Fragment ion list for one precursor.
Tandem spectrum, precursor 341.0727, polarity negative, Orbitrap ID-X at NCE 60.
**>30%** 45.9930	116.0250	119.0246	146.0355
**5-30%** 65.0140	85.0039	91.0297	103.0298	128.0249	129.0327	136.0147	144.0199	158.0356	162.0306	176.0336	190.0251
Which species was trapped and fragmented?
[M-H]-
What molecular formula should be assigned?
C12H14N4O8
Putative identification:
2-NBDG
Proposed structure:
O=CC(Nc1ccc([N+](=O)[O-])c2nonc12)C(O)C(O)C(O)CO
